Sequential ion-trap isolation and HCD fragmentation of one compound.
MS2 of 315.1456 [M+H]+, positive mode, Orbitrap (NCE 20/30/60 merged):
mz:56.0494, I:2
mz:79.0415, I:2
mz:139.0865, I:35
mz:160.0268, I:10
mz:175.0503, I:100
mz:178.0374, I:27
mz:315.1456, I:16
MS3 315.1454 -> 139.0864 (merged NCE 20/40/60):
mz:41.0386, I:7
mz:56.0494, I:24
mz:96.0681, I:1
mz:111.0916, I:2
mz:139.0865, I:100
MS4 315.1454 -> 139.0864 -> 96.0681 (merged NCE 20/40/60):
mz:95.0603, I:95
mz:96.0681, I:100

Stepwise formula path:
C16H19N4O3+ -(C9H8N2O2)-> C7H11N2O+ -(C2H3O)-> C5H8N2+
Question: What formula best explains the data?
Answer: C16H18N4O3
Question: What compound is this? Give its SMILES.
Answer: COc1cccn2ncc(C(=O)N3CCN(C4CC4)C(=O)C3)c12
